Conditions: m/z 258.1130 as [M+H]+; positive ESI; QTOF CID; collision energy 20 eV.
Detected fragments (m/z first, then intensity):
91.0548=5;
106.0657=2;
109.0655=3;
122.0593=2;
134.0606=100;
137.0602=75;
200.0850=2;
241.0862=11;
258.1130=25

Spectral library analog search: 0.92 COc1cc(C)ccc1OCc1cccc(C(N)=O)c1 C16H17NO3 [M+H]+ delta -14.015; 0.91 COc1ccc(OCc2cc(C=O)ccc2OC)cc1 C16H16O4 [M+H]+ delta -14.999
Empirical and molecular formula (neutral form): C15H15NO3
Assign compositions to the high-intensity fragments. 241.0862 C15H13O3+; 137.0602 C8H9O2+; 134.0606 C8H8NO+; 91.0548 C7H7+
Which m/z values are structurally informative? 91.0548 = benzyl/tropylium
Unsaturation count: 9
Structure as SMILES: COc1ccccc1OCc1cccc(C(N)=O)c1
